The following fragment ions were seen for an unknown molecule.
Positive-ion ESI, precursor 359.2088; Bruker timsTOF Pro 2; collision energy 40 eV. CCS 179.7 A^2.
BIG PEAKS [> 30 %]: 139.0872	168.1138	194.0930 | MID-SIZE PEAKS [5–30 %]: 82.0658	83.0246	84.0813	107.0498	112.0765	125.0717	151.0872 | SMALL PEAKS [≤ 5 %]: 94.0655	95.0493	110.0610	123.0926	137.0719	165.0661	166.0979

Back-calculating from [M+H]+, 359.2088 - 1.0073 yields a neutral mass of 358.2015 Da.
Entry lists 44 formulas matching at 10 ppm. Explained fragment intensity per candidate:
C16H27FN4O4 -0.3 ppm, 100%
C12H26N10OS +1.0 ppm, 100%
C19H26N4O3 +2.9 ppm, 100%
C14H27ClN8O +5.3 ppm, 100%
C13H27N8O2P +5.8 ppm, 100%
Coverage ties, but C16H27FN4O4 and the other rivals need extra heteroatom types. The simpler C19H26N4O3 is right (+2.9 ppm; RDBE 9).
Here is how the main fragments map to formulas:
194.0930 C9H12N3O2+, loss of C10H15NO
168.1138 C8H14N3O+, loss of C11H13NO2
151.0872 C8H11N2O+, loss of C11H16N2O2
139.0872 C7H11N2O+, loss of C12H16N2O2
84.0813 C5H10N+, loss of C14H17N3O3; tetrahydropyridinium (piperidine type)
Here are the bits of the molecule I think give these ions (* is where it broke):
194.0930 *C(=O)N1CCCC(c2nc(C)no2)C1
168.1138 *N1CCCC(c2nc(C)no2)C1
151.0872 *CCCC(C*)c1nc(C)no1
84.0813 *C1CCCN(*)C1
Result: N-[4-(4-hydroxyphenyl)butan-2-yl]-3-(3-methyl-1,2,4-oxadiazol-5-yl)piperidine-1-carboxamide | C19H26N4O3 | Cc1noc(C2CCCN(C(=O)NC(C)CCc3ccc(O)cc3)C2)n1
